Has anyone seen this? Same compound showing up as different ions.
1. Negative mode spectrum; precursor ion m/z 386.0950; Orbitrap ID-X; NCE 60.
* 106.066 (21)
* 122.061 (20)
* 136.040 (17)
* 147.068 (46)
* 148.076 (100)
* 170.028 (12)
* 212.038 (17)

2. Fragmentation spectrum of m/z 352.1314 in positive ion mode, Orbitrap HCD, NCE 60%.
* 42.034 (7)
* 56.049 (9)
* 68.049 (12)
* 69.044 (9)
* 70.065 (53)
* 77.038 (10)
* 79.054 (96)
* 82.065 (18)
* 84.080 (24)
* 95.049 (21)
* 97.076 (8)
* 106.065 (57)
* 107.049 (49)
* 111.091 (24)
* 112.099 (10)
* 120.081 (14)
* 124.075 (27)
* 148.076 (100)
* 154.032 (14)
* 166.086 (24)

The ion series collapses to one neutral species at 351.1256 from 386.0950 as [M+Cl]-; 351.1241 from 352.1314 as [M+H]+.
Q: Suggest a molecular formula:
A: C16H21N3O4S
Q: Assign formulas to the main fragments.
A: from the [M+Cl]- precursor, 170.028 C7H8NO2S-, 148.076 C9H10NO-, 122.061 C7H8NO-, 106.066 C7H8N-
Q: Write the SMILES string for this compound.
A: CC(=O)Nc1cc(S(=O)(=O)N2CCN(C3CC3)C(=O)C2)ccc1C
